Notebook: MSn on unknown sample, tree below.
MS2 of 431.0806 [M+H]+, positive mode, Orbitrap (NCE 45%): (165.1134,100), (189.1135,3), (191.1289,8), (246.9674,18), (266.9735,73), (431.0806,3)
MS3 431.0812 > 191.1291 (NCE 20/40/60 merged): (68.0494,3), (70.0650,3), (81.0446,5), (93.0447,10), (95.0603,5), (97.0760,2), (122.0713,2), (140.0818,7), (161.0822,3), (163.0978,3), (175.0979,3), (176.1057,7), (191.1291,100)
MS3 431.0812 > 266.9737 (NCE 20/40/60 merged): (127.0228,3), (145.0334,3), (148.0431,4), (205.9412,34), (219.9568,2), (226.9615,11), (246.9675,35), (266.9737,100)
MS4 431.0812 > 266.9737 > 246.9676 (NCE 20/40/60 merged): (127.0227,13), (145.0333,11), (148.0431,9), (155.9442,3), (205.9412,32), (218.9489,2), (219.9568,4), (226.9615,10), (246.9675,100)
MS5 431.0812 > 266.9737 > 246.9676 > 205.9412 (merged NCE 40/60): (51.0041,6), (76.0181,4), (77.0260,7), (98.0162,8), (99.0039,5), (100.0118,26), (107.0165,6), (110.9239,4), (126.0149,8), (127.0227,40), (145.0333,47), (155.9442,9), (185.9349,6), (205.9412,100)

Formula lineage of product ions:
C16H19BrF3N6+ -(C6H4BrF3N2)-> C10H15N4+
C16H19BrF3N6+ -(C8H12N4)-> C8H7BrF3N2+ -(FH)-> C8H6BrF2N2+ -(C2H3N)-> C6H3BrF2N+
{"formula": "C16H18BrF3N6", "smiles": "CN(C)c1ccnc(N2CCN(c3ncc(Br)cc3C(F)(F)F)CC2)n1"}
